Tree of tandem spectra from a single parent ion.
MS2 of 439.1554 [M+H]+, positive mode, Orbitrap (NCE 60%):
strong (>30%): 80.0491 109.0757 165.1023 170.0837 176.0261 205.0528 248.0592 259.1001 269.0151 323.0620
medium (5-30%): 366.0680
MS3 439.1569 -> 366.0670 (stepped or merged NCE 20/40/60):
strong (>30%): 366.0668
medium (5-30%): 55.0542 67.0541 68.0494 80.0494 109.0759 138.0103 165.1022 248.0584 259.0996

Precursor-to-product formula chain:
C20H28ClN4O3S+ -(C4H11N)-> C16H17ClN3O3S+
Formula	C20H27ClN4O3S
Smiles	CC1=C(c2ccc(Cl)cc2)S(=O)(=O)N=C1N1CCC(NC(=O)NC(C)(C)C)CC1
Name	1-{1-[5-(4-CHLOROPHENYL)-4-METHYL-1,1-DIOXIDO-3-ISOTHIAZOLYL]-4-PIPERIDINYL}-3-(2-METHYL-2-PROPANYL)UREA
